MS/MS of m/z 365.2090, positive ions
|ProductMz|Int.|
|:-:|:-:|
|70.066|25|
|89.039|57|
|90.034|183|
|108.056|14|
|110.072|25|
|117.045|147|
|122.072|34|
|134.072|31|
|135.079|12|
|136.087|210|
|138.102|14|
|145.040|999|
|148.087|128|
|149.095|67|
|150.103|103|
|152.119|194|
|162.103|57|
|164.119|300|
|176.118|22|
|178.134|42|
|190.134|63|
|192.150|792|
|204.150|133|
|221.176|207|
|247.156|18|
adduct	[M+H]+
neutral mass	364.2012
formula	C20H24N6O
fragments	221.176 C12H21N4+; 192.150 C11H18N3+; 164.119 C9H14N3+; 152.119 C8H14N3+; 145.040 C8H5N2O+; 136.087 C7H10N3+; 117.045 C7H5N2+; 90.034 C6H4N+
smiles	O=C(c1n[nH]c2ccccc12)N1CCCC(c2nnc3n2CCCCC3)C1
instrument	Bruker timsTOF Pro 2
collision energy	60 eV
ccs	190.1
